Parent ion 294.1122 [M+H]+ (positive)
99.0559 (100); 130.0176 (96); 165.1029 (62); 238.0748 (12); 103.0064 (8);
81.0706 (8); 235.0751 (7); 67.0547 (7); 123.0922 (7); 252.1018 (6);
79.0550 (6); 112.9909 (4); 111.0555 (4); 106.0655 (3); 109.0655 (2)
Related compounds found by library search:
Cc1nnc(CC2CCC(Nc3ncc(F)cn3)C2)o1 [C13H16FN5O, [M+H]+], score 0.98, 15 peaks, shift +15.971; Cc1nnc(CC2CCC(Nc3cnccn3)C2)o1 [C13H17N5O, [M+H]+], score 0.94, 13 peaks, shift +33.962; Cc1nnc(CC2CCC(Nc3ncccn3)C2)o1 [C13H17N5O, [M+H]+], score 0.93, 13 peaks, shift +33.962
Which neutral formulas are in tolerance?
C13H16ClN5O (+2.0 ppm), C8H16FN7O2S (-7.2 ppm), C12H17F2NO5 (-8.7 ppm); 35 CHNOPSFCl formulas within 10 ppm
Which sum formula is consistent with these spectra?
C13H16ClN5O
What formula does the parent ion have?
C13H17ClN5O+
Main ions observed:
165.1029 C9H13N2O+, 130.0176 C4H5ClN3+, 99.0559 C4H7N2O+
What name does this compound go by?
5-chloro-N-[(1S,3R)-3-[(5-methyl-1,3,4-oxadiazol-2-yl)methyl]cyclopentyl]pyrimidin-2-amine
SMILES:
Clc1cnc(NC2CCC(Cc3nnc(C)o3)C2)nc1
Instrument:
Bruker timsTOF Pro 2
Energy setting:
40 eV
Collision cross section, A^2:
163.5
